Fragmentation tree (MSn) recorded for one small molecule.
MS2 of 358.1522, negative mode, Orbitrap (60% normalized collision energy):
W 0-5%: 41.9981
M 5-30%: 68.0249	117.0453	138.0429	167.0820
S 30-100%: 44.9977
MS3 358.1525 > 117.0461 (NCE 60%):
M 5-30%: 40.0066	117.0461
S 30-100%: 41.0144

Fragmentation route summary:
C17H20N5O4- -(C10H15N3O4)-> C7H5N2-
{"adduct": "[M+HCOO]-", "formula": "C16H19N5O2", "smiles": "n1cn(-c2ccc(C(=O)N3CCCCC3C(=O)NC)cc2)cn1"}
